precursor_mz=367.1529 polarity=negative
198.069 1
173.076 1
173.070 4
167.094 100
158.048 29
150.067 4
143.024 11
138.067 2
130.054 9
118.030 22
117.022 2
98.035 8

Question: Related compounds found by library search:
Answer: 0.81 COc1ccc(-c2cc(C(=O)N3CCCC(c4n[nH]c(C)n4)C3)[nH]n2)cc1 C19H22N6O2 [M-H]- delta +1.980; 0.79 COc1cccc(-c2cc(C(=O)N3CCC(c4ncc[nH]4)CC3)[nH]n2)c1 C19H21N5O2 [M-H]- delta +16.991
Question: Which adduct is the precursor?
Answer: [M-H]-
Question: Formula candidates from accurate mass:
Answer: C18H20N6O3 (+1.3 ppm), C16H33O3PS2 (-1.9 ppm), C17H33ClO2S2 (-2.4 ppm), C15H26F2N2O4S (+5.5 ppm), C23H20N4O (-9.6 ppm); 79 CHNOPSFCl formulas within 10 ppm
Question: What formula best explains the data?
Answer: C18H20N6O3
Question: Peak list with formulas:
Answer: 173.070 C10H9N2O-; 167.094 C7H11N4O-; 150.067 C7H8N3O-; 130.054 C8H6N2-; 98.035 C3H4N3O-
Question: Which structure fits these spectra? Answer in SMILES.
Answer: c1c(OC)cccc1-c1cc(C(=O)N2CCCC(c3nc(=O)[nH][nH]3)C2)[nH]n1
Question: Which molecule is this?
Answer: 5-{1-[3-(3-methoxyphenyl)-1H-pyrazole-5-carbonyl]piperidin-3-yl}-2,3-dihydro-1H-1,2,4-triazol-3-one
Question: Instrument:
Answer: Bruker timsTOF Pro 2
Question: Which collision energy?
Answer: 60 eV
Question: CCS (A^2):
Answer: 194.5
